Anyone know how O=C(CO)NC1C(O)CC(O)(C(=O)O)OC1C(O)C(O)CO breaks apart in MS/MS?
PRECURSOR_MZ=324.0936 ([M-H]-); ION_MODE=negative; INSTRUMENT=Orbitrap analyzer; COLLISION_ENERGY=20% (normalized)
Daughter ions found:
# Ion m/z	int
116.0351	100
87.0084	59
186.0407	38
236.0774	10
324.0935	8
114.0559	4
306.0829	2
218.0658	2
